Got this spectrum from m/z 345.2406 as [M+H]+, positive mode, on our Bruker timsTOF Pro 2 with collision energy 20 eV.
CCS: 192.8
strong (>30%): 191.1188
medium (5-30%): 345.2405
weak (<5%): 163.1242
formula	C18H28N6O
fragments	191.1188 C11H15N2O+
smiles	N(Cc1n[nH]c(C(C)(C)C)n1)C(=O)c1cnn(CC(C)C)c1C1CC1
